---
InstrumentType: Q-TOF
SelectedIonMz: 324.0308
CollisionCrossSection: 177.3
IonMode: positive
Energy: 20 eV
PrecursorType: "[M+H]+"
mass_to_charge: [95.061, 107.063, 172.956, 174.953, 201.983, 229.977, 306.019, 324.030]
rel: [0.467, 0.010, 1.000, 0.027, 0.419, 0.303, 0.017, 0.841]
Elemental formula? C14H11Cl2N3O2
Structure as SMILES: O=C(CNC(=O)c1ccc(Cl)cc1Cl)Nc1cccnc1
